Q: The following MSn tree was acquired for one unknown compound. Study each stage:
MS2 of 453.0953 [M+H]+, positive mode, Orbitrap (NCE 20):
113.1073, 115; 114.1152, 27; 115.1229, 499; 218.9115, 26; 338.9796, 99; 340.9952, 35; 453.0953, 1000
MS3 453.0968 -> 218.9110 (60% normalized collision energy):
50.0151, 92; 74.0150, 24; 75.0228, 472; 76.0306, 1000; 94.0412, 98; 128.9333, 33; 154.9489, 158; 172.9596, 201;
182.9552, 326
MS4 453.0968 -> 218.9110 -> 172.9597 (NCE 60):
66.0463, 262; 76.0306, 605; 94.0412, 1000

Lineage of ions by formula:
C19H26BrN4O2S+ -(C13H22N4)-> C6H4BrO2S+
Q: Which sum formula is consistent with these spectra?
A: C19H25BrN4O2S
Q: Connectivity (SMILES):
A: c1(Br)ccc(S(=O)(=O)NCC(c2cccnc2)N2CCN(CC)CC2)cc1
